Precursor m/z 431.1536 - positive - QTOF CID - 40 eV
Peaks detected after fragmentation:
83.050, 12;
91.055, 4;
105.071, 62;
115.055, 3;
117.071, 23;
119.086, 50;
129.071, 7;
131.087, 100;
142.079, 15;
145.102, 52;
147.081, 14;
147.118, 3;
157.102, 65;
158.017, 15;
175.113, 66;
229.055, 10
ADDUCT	[M+H]+
FORMULA	C23H24ClFN2O3
SMILES	Cc1ccccc1C1(C(=O)NC2CCN(c3ccc(Cl)c(F)c3)C2=O)CCOCC1
NAME	N-[1-(4-chloro-3-fluorophenyl)-2-oxopyrrolidin-3-yl]-4-(2-methylphenyl)oxane-4-carboxamide
